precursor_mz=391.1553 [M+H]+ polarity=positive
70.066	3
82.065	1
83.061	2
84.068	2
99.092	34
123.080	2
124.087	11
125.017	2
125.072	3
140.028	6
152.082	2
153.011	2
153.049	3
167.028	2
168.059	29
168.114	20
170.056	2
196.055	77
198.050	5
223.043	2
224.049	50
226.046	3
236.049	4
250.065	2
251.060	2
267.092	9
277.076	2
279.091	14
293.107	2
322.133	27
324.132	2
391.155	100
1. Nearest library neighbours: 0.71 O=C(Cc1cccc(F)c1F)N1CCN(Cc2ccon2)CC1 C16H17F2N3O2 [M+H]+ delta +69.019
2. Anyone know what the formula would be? C17H22N6O3S
3. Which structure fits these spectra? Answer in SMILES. O=C(Cc1csc(N2CCCNC2=O)n1)N1CCN(Cc2ccon2)CC1
4. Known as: 1-[4-(2-{4-[(1,2-oxazol-3-yl)methyl]piperazin-1-yl}-2-oxoethyl)-1,3-thiazol-2-yl]-1,3-diazinan-2-one
5. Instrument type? Bruker timsTOF Pro 2
6. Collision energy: 20/40/60 eV combined
7. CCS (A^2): 195.1
